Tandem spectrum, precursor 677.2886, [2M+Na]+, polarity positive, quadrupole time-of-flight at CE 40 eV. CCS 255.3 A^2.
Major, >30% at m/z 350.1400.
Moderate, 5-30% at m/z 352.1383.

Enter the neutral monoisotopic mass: 327.1504. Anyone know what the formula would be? C16H25NO4S. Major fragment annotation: 350.1400 C16H25NNaO4S+.
